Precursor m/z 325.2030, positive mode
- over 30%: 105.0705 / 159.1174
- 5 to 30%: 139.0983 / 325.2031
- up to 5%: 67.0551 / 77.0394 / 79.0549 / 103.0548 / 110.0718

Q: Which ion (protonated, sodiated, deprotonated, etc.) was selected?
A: [M+H]+
Q: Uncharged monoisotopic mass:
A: 324.1950
Q: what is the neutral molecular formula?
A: C19H24N4O
Q: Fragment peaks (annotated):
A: 159.1174 C12H15+; 139.0983 C6H11N4+; 110.0718 C5H8N3+; 105.0705 C8H9+; 79.0549 C6H7+
Q: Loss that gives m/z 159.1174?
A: C7H10N4O
Q: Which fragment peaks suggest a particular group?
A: 77.0394 = phenyl
Q: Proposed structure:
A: Cc1cccc(C2(C(=O)N3CCC(c4nnc[nH]4)C3)CCCC2)c1
Q: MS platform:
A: Bruker timsTOF Pro 2
Q: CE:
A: 20/40/60 eV combined
Q: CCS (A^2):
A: 178.4
